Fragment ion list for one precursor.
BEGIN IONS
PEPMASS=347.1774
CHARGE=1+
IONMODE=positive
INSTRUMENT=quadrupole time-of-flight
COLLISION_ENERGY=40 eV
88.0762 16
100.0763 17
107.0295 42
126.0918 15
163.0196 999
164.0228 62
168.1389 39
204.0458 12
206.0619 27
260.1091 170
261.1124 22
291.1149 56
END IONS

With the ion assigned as [M+H]+, the free molecule has mass 347.1774 - 1.0073 = 346.1701.
Elemental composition C19H23FN2O3 (+2.5 ppm, RDBE 9), picked from 56 formulas within 10 ppm.
Product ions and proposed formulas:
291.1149 C15H16FN2O3+, loss of C4H8
260.1091 C15H15FNO2+, loss of morpholine (C4H9NO)
168.1389 C10H18NO+, loss of C9H6FNO2
163.0196 C9H4FO2+, loss of C10H20N2O
107.0295 C7H4F+, loss of C12H20N2O3
Q: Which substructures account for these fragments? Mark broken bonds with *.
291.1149 *C(CN(*)C(=O)c1cc2cc(F)ccc2o1)N1CCOCC1
260.1091 *C1CN(C(=O)c2cc3cc(F)ccc3o2)CC1CC
168.1389 *CC(CC)C(C*)N1CCOCC1
163.0196 *C(=O)c1cc2cc(F)ccc2o1
Result: 4-[4-ethyl-1-(5-fluoro-1-benzofuran-2-carbonyl)pyrrolidin-3-yl]morpholine | C19H23FN2O3 | CCC1CN(C(=O)c2cc3cc(F)ccc3o2)CC1N1CCOCC1
